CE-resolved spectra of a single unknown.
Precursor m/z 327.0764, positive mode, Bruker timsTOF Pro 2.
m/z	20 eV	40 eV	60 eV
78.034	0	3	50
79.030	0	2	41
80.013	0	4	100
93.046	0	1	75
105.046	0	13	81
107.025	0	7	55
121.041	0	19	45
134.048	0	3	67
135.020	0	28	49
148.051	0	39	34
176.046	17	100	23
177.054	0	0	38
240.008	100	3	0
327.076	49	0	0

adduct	[M+H]+
fragments	240.008 C8H6N3O4S+; 176.046 C8H6N3O2+; 148.051 C7H6N3O+
formula	C12H14N4O5S
smiles	[nH]1c(=O)c2cc(S(=O)(=O)N3CC(C)(O)C3)cnc2n(C)c1=O
name	6-[(3-hydroxy-3-methylazetidin-1-yl)sulfonyl]-1-methyl-1H,2H,3H,4H-pyrido[2,3-d]pyrimidine-2,4-dione
